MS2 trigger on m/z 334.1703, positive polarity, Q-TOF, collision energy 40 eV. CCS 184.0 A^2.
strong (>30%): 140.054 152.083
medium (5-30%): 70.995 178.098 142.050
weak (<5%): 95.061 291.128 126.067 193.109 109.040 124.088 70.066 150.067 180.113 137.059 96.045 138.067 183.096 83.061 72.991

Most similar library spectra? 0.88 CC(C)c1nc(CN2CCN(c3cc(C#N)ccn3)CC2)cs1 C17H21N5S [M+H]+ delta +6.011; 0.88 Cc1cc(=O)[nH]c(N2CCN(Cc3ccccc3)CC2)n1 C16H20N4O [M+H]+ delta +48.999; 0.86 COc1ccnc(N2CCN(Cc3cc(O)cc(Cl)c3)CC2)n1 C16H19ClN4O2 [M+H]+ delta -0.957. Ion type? [M+H]+. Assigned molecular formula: C16H23N5OS. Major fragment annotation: 291.128 C14H19N4OS+; 193.109 C9H13N4O+; 178.098 C9H12N3O+; 152.083 C7H10N3O+; 140.054 C7H10NS+; 126.067 C5H8N3O+; 109.040 C5H5N2O+; 95.061 C5H7N2+. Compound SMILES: COc1ccnc(N2CCN(Cc3csc(C(C)C)n3)CC2)n1.
